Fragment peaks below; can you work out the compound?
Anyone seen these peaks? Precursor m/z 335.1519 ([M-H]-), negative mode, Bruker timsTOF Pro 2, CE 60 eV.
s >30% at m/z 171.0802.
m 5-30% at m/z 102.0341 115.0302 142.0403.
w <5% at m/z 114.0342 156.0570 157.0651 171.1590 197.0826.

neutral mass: 336.1586
formula: C19H20N4O2
smiles: CCc1nc(-c2ccc(C(=O)NC(CO)c3ccccc3)cc2)n[nH]1
